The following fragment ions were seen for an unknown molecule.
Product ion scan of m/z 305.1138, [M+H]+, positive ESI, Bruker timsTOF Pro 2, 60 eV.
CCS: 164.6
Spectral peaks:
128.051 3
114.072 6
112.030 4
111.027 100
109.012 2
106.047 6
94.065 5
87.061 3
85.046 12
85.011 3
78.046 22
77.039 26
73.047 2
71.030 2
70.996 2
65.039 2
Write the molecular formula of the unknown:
C13H18F2N2O2S
Structure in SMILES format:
Cc1ccc(CNC(=O)N2CCC(F)(F)C(CO)C2)s1
